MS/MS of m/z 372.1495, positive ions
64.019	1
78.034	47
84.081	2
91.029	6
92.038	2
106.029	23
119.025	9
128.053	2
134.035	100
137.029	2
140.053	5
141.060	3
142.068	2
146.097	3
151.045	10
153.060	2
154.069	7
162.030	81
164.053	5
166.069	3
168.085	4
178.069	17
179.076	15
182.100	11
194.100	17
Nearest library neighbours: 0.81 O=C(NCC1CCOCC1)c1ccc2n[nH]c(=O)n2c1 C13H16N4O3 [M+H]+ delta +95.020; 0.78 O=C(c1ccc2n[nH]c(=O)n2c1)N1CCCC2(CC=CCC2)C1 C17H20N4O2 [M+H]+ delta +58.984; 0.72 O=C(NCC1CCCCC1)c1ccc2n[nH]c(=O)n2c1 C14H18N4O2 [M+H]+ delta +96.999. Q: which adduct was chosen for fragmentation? [M+H]+. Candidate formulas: C15H28ClFNO4P (-1.7 ppm), C18H21N5O2S (+1.7 ppm), C13H16F3N9O (-2.1 ppm), C16H23FN3O4P (+3.2 ppm), C15H25ClF3N3S (+3.3 ppm); 83 CHNOPSFCl formulas within 10 ppm. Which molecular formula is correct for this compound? C18H21N5O2S. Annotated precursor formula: C18H22N5O2S+. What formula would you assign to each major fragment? 194.100 C11H16NS+; 182.100 C10H16NS+; 179.076 C10H13NS+; 178.069 C10H12NS+; 162.030 C7H4N3O2+; 151.045 C8H9NS+; 134.035 C6H4N3O+; 78.034 C5H4N+. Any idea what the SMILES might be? c1(C(C)C)csc(C2CCCN(C(=O)c3ccc4n[nH]c(=O)n4c3)C2)n1. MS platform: Bruker timsTOF Pro 2. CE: 60 eV. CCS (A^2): 189.0.
